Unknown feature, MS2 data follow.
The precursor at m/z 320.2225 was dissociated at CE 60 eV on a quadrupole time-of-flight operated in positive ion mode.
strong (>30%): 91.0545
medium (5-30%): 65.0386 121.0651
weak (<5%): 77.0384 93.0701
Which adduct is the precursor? [M+H]+. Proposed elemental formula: C19H29NO3. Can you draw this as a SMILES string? COc1ccccc1CN(C)C(=O)CC1CCOC(C(C)C)C1.
